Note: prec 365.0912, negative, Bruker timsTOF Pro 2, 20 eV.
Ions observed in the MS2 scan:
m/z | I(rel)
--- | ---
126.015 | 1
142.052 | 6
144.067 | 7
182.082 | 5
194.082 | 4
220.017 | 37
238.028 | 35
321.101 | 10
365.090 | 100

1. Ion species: [M-H]-
2. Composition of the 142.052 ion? C6H8NO3-
3. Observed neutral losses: CO2 (carbon dioxide) to 321.101
4. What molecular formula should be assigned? C17H19ClN2O5
5. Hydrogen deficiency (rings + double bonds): 9
6. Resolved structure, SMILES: O=C(O)CC1CN(C(=O)C2CC(=O)N(c3ccccc3Cl)C2)CCO1
7. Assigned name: 2-{4-[1-(2-chlorophenyl)-5-oxopyrrolidine-3-carbonyl]morpholin-2-yl}acetic acid
